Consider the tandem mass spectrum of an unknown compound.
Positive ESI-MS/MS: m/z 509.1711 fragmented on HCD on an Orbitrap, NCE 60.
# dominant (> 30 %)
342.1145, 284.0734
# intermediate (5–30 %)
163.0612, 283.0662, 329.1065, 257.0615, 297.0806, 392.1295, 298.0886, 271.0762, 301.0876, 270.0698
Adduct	[M+H]+
Formula	C23H24N8O4S
Smiles	COc1ccc(-c2nc(N3CCOCC3)c3sc(CN(C)c4ncc(C(=O)NO)cn4)cc3n2)cn1
